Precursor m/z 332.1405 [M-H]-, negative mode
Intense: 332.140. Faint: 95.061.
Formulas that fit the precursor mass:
C20H19N3O2 (+0.1 ppm), C10H17F2N9O2 (+1.3 ppm), C18H24NO3P (-4.8 ppm); 23 CHNOPSFCl formulas within 5 ppm
Q: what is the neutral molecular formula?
C20H19N3O2
Structural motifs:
amide; benzene ring; pyrazole
Inferred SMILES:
Cc1cccc(C(=O)Nc2ccc(C(=O)n3nc(C)cc3C)cc2)c1
Instrument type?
Orbitrap ID-X
CE:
NCE 20
